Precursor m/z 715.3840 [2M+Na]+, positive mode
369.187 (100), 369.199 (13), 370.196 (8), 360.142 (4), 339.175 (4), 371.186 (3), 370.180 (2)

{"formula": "C16H25F3N4O", "fragments": "369.187 C16H25F3N4NaO+", "instrument": "Bruker timsTOF Pro 2", "collision_energy": "20 eV", "ccs": "256.1"}
